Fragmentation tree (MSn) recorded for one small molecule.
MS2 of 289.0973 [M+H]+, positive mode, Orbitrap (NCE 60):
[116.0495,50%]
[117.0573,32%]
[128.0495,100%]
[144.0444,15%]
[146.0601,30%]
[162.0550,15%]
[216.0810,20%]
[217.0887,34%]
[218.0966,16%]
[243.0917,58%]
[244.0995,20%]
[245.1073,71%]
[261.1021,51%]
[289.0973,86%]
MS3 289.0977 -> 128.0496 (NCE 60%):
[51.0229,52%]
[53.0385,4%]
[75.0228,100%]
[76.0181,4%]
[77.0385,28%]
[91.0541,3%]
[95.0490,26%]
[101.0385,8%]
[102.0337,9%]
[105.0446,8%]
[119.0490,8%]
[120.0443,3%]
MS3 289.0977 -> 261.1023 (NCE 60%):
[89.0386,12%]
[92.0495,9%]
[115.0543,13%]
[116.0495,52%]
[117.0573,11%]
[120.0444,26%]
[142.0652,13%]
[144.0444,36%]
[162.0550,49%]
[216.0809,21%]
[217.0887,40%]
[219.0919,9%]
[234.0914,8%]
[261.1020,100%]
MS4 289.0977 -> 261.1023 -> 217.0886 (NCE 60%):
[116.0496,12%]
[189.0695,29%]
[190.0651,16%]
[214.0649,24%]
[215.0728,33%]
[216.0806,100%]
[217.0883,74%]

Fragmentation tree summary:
C18H13N2O2+ -(C9H7NO2)-> C9H6N+
C18H13N2O2+ -(CO)-> C17H13N2O+ -(CH2NO)-> C16H11N+
{"formula": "C18H12N2O2", "smiles": "O=C(O)c1cc(-c2c[nH]c3ccccc23)nc2ccccc12"}
